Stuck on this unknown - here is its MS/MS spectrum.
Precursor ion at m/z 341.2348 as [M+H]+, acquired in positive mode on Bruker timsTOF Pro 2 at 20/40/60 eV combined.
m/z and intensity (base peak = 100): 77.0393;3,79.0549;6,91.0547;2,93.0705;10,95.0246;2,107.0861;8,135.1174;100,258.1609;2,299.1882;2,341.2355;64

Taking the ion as [M+H]+, the neutral mass is 341.2348 - 1.0073 = 340.2275 Da.
Q: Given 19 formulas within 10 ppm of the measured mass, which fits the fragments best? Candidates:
C17H29FN4O2 +0.2 ppm, 97%
C18H33N2O2P -1.3 ppm, 97%
C20H28N4O +3.6 ppm, 100%
C20H36S2 +4.9 ppm, 97%
With C20H28N4O, the peak at m/z 95.0246 becomes C4H3N2O+; with C20H36S2 it stays unassigned.
Result: C20H28N4O explains the most MS/MS signal at +3.6 ppm, RDBE 9.
Observed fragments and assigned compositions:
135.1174 C10H15+, loss of C10H14N4O
107.0861 C8H11+, loss of C12H18N4O
93.0705 C7H9+, loss of C13H20N4O
79.0549 C6H7+, loss of C14H22N4O
Final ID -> CC(C)n1nccc1C(=O)N(CCC#N)C12CC3CC(CC(C3)C1)C2 | C20H28N4O
Be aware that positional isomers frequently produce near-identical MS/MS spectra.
